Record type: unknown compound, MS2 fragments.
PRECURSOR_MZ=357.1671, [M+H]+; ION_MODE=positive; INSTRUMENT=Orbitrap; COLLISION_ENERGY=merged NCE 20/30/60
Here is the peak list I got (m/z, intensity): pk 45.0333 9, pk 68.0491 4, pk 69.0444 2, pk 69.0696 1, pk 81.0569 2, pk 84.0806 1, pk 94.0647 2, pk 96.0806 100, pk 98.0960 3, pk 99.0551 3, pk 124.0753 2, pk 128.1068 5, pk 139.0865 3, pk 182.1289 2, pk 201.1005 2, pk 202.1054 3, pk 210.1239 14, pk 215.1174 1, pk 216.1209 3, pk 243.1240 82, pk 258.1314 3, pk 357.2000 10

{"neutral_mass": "356.1597", "formula": "C17H20N6O3", "rdbe": "11", "smiles": "COCc1noc(C2CCCCN2Cc2nc(-c3ccccn3)no2)n1", "name": "2-[5-({2-[3-(METHOXYMETHYL)-1,2,4-OXADIAZOL-5-YL]PIPERIDIN-1-YL}METHYL)-1,2,4-OXADIAZOL-3-YL]PYRIDINE"}
